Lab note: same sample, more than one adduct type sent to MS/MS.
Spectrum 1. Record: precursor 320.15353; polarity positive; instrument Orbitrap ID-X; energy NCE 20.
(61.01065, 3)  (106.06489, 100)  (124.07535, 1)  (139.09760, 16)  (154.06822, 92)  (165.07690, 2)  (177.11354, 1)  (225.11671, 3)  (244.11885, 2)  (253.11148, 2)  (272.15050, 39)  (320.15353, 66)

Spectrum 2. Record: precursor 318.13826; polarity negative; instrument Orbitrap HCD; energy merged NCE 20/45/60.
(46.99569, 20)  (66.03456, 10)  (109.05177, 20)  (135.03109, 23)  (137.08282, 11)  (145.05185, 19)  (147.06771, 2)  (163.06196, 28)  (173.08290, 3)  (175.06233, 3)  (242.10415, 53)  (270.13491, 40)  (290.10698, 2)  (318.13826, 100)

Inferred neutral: 319.1463 from 320.15353 as [M+H]+; 319.1455 from 318.13826 as [M-H]-
Molecular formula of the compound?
C15H21N5OS
Q: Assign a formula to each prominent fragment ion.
from the [M-H]- precursor, 270.13491 C14H16N5O-, 242.10415 C12H12N5O-, 163.06196 C7H7N4O-, 135.03109 C5H3N4O-, 46.99569 CH3S-
Compound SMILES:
CSCCC(C(=O)Nc1n[nH]c(C2CCC2)n1)n1cccc1
